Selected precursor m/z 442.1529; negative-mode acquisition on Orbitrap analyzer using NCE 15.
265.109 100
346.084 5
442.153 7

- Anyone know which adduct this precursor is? [M-H]-
- Uncharged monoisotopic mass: 443.1594
- Candidate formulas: C24H21N5O4 (+1.9 ppm), C15H31FN5O3PS2 (+2.7 ppm), C21H25ClF3N3O2 (+3.2 ppm), C17H31Cl2F4NO3 (-3.5 ppm), C19H22ClN9O2 (+3.8 ppm); 97 CHNOPSFCl formulas within 5 ppm
- Based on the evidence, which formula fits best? C24H21N5O4
- Precursor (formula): C24H20N5O4-
- Assigned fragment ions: 346.084 C19H12N3O4-; 265.109 C15H13N4O-
- Structural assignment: Cc1cc(C)n(-c2nc(-c3ccccc3)cc(=O)n2CC(=O)Nc2ccc3c(c2)OCO3)n1
